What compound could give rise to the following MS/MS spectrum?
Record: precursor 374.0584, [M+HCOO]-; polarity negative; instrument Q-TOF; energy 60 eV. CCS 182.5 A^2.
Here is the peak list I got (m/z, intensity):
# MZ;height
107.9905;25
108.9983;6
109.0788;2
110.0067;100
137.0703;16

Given [M+HCOO]-, one obtains M = 374.0584 - 44.9982 = 329.0602 Da.
We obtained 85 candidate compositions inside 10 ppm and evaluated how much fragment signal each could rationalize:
C13H16ClN3O3S +0.3 ppm, 100%
C11H9F6N3O2 +0.9 ppm, 100%
C12H8FN9S -1.7 ppm, 100%
C14H11F4N3S -2.4 ppm, 100%
On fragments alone C13H16ClN3O3S and C11H9F6N3O2 are a draw. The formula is C13H16ClN3O3S (+0.3 ppm, RDBE 7).
The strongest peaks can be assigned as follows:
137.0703 C7H9N2O-, loss of C7H8ClNO4S
110.0067 C5H4NS-, loss of C9H13ClN2O5
107.9905 C5H2NS-, loss of C9H15ClN2O5
Fragments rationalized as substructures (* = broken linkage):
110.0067 *NCc1ccc(*)s1
107.9905 *NCc1ccc(*)s1
Conclusion: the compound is O=C(NCCCN1C(=O)CCC1=O)NCc1ccc(Cl)s1, formula C13H16ClN3O3S.
